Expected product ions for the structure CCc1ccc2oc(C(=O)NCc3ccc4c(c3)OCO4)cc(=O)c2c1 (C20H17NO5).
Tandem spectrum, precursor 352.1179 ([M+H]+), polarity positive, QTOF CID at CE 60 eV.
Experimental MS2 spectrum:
mass      RA        label
77.0387   400       C6H5+
79.0541   147       C6H7+
91.0539   47        C7H7+
93.0334   27        C6H5O+
103.0544  41        C8H7+
105.0336  161       C7H5O+
117.0700  41        C9H9+
131.0499  24        C9H7O+
135.0446  999       C8H7O2+
147.0447  190       C9H7O2+
159.0448  26        C10H7O2+
160.0527  110       C10H8O2+
175.0758  126       C11H11O2+
